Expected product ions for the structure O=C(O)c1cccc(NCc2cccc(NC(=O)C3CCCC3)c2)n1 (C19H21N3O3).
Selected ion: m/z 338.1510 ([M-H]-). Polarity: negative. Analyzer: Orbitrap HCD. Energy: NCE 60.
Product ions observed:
```text
201.1160/100
132.0453/66
198.1037/40
93.0455/37
92.0502/23
233.1061/15
105.0581/13
112.0766/12
```
